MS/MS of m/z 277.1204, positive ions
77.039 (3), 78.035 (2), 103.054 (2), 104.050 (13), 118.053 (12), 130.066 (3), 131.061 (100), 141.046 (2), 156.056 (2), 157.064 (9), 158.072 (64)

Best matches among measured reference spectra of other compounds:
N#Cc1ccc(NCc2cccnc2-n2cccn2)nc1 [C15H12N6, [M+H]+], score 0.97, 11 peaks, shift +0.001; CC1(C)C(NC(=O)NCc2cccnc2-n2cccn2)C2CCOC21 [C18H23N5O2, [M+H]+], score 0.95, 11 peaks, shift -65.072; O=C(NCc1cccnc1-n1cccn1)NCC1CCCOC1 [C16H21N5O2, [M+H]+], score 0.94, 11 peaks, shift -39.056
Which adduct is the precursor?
[M+H]+
Formula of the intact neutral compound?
C15H12N6
Fragmentation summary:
158.072 C9H8N3+, 157.064 C9H7N3+
Substructure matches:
nitrile, pyridine, pyrazole
In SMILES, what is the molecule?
N#Cc1cccnc1NCc1cccnc1-n1cccn1
Molecule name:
2-({[2-(1H-pyrazol-1-yl)pyridin-3-yl]methyl}amino)pyridine-3-carbonitrile
Instrument:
Bruker timsTOF Pro 2
Energy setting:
40 eV
CCS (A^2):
160.7
